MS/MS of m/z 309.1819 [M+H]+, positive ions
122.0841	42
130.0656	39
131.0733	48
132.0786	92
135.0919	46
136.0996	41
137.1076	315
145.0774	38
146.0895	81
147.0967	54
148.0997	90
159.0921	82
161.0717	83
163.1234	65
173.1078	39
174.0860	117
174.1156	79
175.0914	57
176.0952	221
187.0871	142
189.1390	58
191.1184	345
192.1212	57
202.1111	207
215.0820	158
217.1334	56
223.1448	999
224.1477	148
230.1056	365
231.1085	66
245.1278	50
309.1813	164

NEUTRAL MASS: 308.1736
FORMULA: C16H24N2O4
FRAGMENTS: 230.1056 C13H14N2O2+; 223.1448 C12H19N2O2+; 215.0820 C12H11N2O2+; 202.1111 C12H14N2O+; 191.1184 C11H15N2O+; 187.0871 C11H11N2O+; 176.0952 C10H12N2O+; 137.1076 C8H13N2+
GROUPS: amide, methoxy, benzene ring
SMILES: C(C)(OC)C(=O)Nc1cc(C)c(NC(=O)C(C)OC)cc1C
INSTRUMENT: Bruker timsTOF Pro 2
COLLISION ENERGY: stepped 20/40/60 eV
CCS: 181.1
